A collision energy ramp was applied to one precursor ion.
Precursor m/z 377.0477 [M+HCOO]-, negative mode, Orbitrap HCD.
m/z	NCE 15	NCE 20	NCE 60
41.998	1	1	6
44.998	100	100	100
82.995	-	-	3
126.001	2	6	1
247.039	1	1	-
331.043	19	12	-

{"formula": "C15H13ClN4OS", "smiles": "O=C(NCc1cn(Cc2ccccc2Cl)nn1)c1cccs1"}
